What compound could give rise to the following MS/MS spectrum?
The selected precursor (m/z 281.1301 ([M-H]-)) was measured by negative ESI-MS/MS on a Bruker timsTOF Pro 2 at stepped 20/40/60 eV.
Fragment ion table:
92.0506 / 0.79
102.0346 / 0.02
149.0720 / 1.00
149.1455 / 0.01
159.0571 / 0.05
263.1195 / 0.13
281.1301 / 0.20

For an [M-H]- ion, the uncharged species has mass 281.1301 + 1.0073 = 282.1374 Da.
Entry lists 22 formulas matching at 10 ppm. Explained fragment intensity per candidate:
C17H18N2O2 +1.9 ppm, 99%
C14H19FN2O3 -2.1 ppm, 100%
C7H16F2N8O2 +3.4 ppm, 98%
C7H19FN8OS -4.5 ppm, 99%
C10H15FN8O +7.4 ppm, 99%
Tie-break: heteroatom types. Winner C17H18N2O2 (+1.9 ppm, RDBE 10); runner-up C14H19FN2O3 needs more element kinds.
What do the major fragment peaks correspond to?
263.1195 C17H15N2O-, loss of water (H2O)
159.0571 C9H7N2O-, loss of C8H10O
149.0720 C8H9N2O-, loss of C9H8O
92.0506 C6H6N-, loss of C11H11NO2
For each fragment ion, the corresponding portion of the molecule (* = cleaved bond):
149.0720 *Nc1ccccc1C(=O)NC
92.0506 *Nc1ccccc1*
Result: N-methyl-2-(3-phenylpropanamido)benzamide | C17H18N2O2 | CNC(=O)c1ccccc1NC(=O)CCc1ccccc1
Isomers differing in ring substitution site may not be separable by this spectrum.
